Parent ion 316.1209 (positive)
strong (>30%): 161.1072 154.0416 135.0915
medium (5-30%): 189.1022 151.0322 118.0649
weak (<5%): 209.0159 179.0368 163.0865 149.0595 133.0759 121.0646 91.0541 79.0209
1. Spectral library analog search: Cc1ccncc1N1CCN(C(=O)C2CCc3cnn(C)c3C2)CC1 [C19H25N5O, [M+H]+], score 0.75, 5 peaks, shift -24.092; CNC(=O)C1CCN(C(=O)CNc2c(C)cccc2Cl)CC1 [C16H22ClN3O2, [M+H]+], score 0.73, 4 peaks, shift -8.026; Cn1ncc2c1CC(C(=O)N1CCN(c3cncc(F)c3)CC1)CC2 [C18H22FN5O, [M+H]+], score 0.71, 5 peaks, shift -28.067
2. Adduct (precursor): [M+H]+
3. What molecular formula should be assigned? C17H18ClN3O
4. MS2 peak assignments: 161.1072 C10H13N2+; 154.0416 C8H9ClN+; 135.0915 C8H11N2+
5. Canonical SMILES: CC(=NNC(=O)C(C)Nc1cccc(Cl)c1)c1ccccc1
6. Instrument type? Orbitrap ID-X
7. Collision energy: NCE 30
